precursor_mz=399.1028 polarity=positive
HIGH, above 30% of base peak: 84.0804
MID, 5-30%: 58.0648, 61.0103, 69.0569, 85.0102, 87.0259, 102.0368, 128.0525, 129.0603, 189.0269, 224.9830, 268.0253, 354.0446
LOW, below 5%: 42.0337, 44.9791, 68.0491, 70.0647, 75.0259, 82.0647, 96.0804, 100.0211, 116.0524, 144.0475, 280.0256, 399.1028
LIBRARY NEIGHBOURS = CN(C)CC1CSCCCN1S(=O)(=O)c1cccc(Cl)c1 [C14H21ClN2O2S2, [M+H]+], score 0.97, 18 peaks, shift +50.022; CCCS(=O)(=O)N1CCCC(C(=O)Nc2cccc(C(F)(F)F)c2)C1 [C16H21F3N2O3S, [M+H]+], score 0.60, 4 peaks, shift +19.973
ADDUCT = [M+H]+
FORMULA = C15H21F3N2O3S2
DIAGNOSTIC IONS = 58.0648 = dimethyliminium
RDBE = 5
SMILES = CN(C)CC1CSCCCN1S(=O)(=O)c1ccc(OC(F)(F)F)cc1
INSTRUMENT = Orbitrap ID-X
COLLISION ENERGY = NCE 45%
